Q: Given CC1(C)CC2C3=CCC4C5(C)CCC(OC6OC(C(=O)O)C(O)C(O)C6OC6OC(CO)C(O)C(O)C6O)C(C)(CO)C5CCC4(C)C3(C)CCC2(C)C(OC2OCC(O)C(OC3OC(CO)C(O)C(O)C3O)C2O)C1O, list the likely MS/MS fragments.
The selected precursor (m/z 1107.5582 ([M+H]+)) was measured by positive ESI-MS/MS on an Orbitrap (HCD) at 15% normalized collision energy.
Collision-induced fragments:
peak 115.039 / 0.05; peak 141.018 / 0.05; peak 145.049 / 0.10; peak 159.028 / 0.06; peak 163.060 / 0.34; peak 295.102 / 0.08; peak 321.082 / 0.20; peak 325.112 / 0.08; peak 339.092 / 0.15; peak 403.338 / 0.06; peak 421.346 / 0.62; peak 423.363 / 0.13; peak 439.357 / 1.00; peak 457.368 / 0.20; peak 571.400 / 0.10; peak 589.411 / 0.07; peak 597.377 / 0.09; peak 615.388 / 0.11
